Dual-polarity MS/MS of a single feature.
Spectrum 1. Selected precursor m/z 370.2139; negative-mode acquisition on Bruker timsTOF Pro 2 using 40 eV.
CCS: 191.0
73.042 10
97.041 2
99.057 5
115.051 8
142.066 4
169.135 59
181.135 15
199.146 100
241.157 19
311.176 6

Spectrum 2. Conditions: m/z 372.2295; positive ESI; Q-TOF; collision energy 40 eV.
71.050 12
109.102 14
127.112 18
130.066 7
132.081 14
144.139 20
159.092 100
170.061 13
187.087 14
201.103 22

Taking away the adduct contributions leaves 371.2212 from 370.2139 as [M-H]-; 371.2222 from 372.2295 as [M+H]+.
Question: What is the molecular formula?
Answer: C21H29N3O3
Question: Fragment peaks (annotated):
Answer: from the [M-H]- precursor, 241.157 C12H21N2O3-, 199.146 C10H19N2O2-, 181.135 C10H17N2O-, 169.135 C9H17N2O-, 115.051 C4H7N2O2-
Question: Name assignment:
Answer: 2-acetamido-3-(1H-indol-3-yl)-N-[4-(oxolan-2-yl)butan-2-yl]propanamide
Question: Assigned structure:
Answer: CC(=O)NC(Cc1c[nH]c2ccccc12)C(=O)NC(C)CCC1CCCO1
